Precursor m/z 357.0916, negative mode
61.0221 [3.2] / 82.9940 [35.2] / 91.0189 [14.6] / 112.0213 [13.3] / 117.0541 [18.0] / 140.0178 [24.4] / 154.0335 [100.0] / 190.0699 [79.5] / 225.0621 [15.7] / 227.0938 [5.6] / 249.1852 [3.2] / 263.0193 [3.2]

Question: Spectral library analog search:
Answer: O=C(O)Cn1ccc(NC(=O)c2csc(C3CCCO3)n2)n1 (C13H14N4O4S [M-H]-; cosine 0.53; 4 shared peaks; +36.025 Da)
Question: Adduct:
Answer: [M-H]-
Question: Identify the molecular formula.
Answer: C18H18N2O4S
Question: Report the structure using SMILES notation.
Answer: CC(=O)NCc1ccc(C(=O)N2Cc3ccccc3CC2C(=O)O)s1
Question: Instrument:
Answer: Bruker timsTOF Pro 2
Question: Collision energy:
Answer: 60 eV
Question: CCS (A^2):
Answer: 202.6
